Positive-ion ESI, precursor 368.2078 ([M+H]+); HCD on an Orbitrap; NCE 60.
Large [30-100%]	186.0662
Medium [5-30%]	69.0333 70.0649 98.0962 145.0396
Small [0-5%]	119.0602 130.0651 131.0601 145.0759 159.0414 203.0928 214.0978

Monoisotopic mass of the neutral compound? 367.2008
Which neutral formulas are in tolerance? C20H25N5O2 (-0.8 ppm), C12H29N7O4S (+1.0 ppm), C15H26ClN9 (+1.5 ppm); 17 CHNOPSFCl formulas within 5 ppm
Formula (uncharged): C20H25N5O2
Annotated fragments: 186.0662 C10H8N3O+; 145.0396 C8H5N2O+; 69.0333 C4H5O+
Anyone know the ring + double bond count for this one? 11
Putative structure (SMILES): C1CC1C(=O)N1CCC(NC(=O)c2cnn(-c3ccncc3)c2C)C(C)C1
